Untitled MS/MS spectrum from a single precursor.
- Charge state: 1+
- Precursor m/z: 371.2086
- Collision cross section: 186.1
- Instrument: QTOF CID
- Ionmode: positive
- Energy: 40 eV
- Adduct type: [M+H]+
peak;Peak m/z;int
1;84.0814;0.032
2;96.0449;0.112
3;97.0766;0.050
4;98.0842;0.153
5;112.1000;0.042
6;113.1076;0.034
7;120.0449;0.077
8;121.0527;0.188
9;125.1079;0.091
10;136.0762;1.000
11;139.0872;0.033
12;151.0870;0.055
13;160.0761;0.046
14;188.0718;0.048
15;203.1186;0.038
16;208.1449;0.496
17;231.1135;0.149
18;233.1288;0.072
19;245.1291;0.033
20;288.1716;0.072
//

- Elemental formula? C20H26N4O3
- Can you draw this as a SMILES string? COc1ccccc1N1CCC(N2CCN(Cc3cc(C)no3)CC2)C1=O
